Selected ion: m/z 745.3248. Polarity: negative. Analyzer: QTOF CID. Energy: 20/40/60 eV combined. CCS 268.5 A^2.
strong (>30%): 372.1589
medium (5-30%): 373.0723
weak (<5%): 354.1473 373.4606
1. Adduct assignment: [2M-H]-
2. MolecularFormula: C20H19N7O
3. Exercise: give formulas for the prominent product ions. 372.1589 C20H18N7O-
4. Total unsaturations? 15
5. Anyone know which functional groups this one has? amide; benzene ring
6. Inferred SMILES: CCc1n[nH]c(-c2ccccc2NC(=O)c2ccc(-c3nnc(C)[nH]3)cc2)n1
7. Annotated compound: N-[2-(3-ethyl-1H-1,2,4-triazol-5-yl)phenyl]-4-(5-methyl-4H-1,2,4-triazol-3-yl)benzamide
